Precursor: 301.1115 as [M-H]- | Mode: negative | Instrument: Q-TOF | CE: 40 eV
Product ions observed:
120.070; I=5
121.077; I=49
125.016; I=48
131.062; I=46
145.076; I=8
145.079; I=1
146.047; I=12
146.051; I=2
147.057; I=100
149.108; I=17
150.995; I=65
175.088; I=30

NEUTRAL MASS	302.1186
FORMULA	C17H19ClN2O
FRAGMENTS	175.088 C10H11N2O-, 150.995 C8H4ClO-, 149.108 C9H13N2-, 147.057 C8H7N2O-, 146.047 C8H6N2O-, 131.062 C8H7N2-, 125.016 C7H6Cl-, 121.077 C7H9N2-
SMILES	CCNc1cc(C)ccc1NC(=O)Cc1ccc(Cl)cc1
